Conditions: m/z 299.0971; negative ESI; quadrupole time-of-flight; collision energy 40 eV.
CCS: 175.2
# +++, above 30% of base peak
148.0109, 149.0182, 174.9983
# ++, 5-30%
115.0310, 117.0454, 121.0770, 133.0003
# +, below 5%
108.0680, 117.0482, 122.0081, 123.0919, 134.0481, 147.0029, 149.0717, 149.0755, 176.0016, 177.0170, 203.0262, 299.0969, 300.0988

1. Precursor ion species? [M-H]-
2. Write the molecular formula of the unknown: C15H16N4OS
3. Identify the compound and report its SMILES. Cc1n[nH]c(C)c1C(C)C(=O)Nc1ccc2sncc2c1
